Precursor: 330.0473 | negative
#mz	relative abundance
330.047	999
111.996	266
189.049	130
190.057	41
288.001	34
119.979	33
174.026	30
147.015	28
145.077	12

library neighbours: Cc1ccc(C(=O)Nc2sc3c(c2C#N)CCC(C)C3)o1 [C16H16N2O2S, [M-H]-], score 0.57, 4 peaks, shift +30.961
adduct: [M-H]-
formula: C16H14ClN3OS
fragments: 190.057 C10H10N2S-, 189.049 C10H9N2S-, 111.996 C5H3ClN-
groups: amide; nitrile; pyridine; thiophene; aryl chloride
smiles: c1(Cl)ncccc1C(=O)Nc1sc2c(c1C#N)CCC(C)C2
name: 2-chloro-N-(3-cyano-6-methyl-4,5,6,7-tetrahydro-1-benzothiophen-2-yl)pyridine-3-carboxamide
instrument: Orbitrap ID-X, MSn scans merged into one pseudo-MS2
collision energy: merged NCE 20/40/45/60
